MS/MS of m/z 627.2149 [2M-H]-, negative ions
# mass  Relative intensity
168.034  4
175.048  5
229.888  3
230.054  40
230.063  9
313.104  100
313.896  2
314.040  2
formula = C12H13F3N6O
precursor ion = C24H25F6N12O2-
instrument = Bruker timsTOF Pro 2
collision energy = 20/40/60 eV combined
ccs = 235.3
